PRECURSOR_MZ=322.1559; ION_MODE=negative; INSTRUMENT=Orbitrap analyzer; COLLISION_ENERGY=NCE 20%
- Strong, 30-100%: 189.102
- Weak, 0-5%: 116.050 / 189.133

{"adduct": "[M-H]-", "formula": "C19H21N3O2", "smiles": "CCNC(=O)C1Cc2ccccc2N1C(=O)NCc1ccccc1"}
